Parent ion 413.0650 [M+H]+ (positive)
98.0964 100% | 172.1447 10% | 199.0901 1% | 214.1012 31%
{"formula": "C16H21BrN4O2S", "smiles": "O=C(CCN1CCCCC1)NNC(=S)NC(=O)c1ccc(Br)cc1", "instrument": "Orbitrap ID-X", "collision_energy": "NCE 30"}
